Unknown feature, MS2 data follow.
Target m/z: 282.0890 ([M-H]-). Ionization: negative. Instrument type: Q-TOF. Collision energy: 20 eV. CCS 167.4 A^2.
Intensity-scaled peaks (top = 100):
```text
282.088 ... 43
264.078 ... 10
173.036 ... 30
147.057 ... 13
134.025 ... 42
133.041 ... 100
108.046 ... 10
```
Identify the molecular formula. C15H13N3O3
Write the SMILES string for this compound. Cc1ccn(CC(=O)Nc2ccccc2O)c(=O)c1C#N
